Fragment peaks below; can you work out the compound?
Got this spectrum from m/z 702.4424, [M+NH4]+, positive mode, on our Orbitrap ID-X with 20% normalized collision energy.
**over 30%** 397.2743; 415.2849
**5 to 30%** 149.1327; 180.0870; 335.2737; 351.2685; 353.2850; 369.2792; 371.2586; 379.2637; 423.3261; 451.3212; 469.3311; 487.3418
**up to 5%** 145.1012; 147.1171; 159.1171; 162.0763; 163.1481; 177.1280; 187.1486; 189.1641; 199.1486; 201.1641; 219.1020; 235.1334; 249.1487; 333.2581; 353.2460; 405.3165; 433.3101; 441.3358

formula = C36H60O12
class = Terpene glycosides
smiles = CC(CC(O)C(O)C(C)(C)O)C1CCC2(C)C3CCC4C(C)(C(=O)OC5OC(CO)C(O)C(O)C5O)C(O)CC(O)C45CC35CCC12C
